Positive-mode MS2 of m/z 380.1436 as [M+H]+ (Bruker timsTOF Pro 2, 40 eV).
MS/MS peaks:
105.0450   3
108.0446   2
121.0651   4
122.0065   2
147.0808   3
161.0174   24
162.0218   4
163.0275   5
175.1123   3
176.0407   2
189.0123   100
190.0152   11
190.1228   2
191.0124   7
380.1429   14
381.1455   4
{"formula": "C21H21N3O2S", "smiles": "COc1cccc(C2CCN(C(=O)c3cnc(-c4ccccn4)s3)CC2)c1"}
